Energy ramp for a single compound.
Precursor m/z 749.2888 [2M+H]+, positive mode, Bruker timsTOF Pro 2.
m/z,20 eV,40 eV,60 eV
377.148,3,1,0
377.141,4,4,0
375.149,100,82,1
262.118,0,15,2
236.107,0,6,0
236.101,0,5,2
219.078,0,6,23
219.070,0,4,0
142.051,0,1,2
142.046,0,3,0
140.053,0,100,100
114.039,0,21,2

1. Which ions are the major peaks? 140.053 C7H10NS+; 114.039 C5H8NS+
2. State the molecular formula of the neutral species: C18H22N4O3S
3. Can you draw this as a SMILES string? C(C)(NC(=O)c1cc(NC(C)=O)cc(NC(C)=O)c1)c1sc(C)nc1C
